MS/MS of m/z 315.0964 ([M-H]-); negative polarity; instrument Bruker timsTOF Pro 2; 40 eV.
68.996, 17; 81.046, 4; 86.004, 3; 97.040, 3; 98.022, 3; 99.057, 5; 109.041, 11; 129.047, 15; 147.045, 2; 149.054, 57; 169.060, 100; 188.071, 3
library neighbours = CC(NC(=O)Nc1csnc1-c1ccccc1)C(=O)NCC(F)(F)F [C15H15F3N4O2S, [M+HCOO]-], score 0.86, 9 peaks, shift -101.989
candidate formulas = C14H15F3N2O3 (+0.6 ppm), C12H26ClO3PS (+2.5 ppm), C7H18F2N8S2 (-8.6 ppm); 61 CHNOPSFCl formulas within 10 ppm
formula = C14H15F3N2O3
smiles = CN(CC(=O)NCC(F)(F)F)C(=O)C1COc2ccccc21
